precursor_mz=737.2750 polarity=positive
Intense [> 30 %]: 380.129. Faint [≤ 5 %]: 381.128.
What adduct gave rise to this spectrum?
[2M+Na]+
What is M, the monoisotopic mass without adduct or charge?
357.1413
Empirical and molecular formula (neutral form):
C15H18F3N5O2
Instrument:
Bruker timsTOF Pro 2
CE:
40 eV
Collision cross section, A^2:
245.5
